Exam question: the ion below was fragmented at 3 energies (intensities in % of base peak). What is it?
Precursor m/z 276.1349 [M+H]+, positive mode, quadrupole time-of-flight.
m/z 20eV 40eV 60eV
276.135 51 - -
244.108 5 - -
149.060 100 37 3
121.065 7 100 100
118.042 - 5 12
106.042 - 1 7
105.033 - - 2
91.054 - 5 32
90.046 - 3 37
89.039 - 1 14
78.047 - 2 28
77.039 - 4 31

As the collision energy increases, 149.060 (C9H9O2+) gives way to 121.065 (C8H9O+) as the dominant ion.
Molecular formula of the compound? C14H17N3O3
Can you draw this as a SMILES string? COC(=O)c1ccc(CNc2nnc(C(C)C)o2)cc1
